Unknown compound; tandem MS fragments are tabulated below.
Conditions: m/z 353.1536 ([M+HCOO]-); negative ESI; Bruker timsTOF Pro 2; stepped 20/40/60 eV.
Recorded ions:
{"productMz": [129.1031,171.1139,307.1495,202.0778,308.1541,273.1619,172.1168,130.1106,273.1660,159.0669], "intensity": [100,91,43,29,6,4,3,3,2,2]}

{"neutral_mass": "308.1558", "fragments": "307.1495 C16H23N2O2S-; 202.0778 C8H14N2O2S-; 171.1139 C8H15N2O2-; 129.1031 C6H13N2O-", "formula": "C16H24N2O2S", "groups": "amide; thioether; benzene ring", "smiles": "Cc1cccc(CSCC(=O)NCC(=O)NC(C)(C)C)c1"}
